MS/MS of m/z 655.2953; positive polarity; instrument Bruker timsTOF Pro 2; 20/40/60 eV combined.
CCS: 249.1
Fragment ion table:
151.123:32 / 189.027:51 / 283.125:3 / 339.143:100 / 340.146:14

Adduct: [2M+Na]+
Neutral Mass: 316.1535
Formula: C16H20N4O3
Precursor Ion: C32H40N8NaO6+
Fragments: 339.143 C16H20N4NaO3+, 151.123 C9H15N2+
Groups: carboxylic acid, amide, pyridine, pyrazole
Smiles: CCC(NC(=O)c1cccc(C(=O)O)n1)c1c(C)nn(C)c1C
